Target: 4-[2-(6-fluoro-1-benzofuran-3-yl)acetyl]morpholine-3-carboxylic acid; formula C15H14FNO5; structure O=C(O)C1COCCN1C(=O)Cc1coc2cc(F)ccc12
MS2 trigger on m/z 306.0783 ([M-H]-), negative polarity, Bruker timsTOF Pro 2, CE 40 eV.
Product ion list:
130.051:100%; 149.042:81%; 175.021:46%; 147.025:42%; 119.031:10%; 148.034:3%; 101.039:3%
